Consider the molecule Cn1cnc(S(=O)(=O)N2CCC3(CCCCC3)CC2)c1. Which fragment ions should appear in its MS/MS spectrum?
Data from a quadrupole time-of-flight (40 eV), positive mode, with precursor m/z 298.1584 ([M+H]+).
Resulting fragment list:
DOMINANT (> 30 %): [145.007 152.144 298.159]
INTERMEDIATE (5–30 %): [79.055 93.070 108.094 124.112 174.034]
